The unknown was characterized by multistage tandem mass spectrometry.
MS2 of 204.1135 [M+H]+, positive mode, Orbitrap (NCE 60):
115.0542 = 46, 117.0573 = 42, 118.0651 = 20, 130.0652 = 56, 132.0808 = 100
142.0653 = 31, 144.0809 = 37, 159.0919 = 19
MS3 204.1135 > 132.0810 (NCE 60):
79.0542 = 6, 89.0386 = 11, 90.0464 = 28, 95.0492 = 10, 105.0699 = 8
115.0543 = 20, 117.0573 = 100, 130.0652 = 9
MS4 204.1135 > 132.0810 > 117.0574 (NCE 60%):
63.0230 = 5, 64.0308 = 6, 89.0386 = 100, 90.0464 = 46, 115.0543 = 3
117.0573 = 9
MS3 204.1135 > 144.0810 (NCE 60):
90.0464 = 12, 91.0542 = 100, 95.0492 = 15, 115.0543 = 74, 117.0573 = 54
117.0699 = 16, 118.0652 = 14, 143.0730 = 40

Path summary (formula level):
C11H14N3O+ -(C2H4N2O)-> C9H10N+ -(CH3)-> C8H7N+
C11H14N3O+ -(CH4N2O)-> C10H10N+
{"formula": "C11H13N3O", "class": "Tryptamines and derivatives", "name": "L-Tryptophanamide", "smiles": "NC(=O)C(N)Cc1c[nH]c2ccccc12"}
